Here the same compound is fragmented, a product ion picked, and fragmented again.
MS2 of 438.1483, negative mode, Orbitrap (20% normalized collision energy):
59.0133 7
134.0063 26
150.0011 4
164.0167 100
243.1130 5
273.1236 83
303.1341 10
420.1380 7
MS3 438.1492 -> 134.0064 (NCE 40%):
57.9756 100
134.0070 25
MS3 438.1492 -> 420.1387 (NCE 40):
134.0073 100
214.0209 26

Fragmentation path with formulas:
C23H24N3O4S- -(C16H20N2O4)-> C7H4NS-
C23H24N3O4S- -(H2O)-> C23H22N3O3S-
Which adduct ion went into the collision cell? [M-H]-
Anyone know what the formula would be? C23H25N3O4S
Best-matching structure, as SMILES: O=C(NC(Cc1ccccc1)C(=O)N1CCCC1)C(O)C(O)c1nc2ccccc2s1
